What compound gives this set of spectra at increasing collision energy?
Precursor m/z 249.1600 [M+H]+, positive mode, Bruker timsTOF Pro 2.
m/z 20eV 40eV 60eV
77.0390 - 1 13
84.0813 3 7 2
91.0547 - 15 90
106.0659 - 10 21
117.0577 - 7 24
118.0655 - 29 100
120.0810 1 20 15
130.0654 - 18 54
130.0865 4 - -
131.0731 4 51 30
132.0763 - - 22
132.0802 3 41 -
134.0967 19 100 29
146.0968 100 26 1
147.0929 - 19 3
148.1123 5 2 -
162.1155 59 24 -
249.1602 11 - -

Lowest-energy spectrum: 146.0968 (C10H12N+) on top. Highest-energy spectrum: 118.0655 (C8H8N+) on top.
Formula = C14H20N2O2
Smiles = CCC(C(=O)O)N1CCN(C)c2ccccc2C1
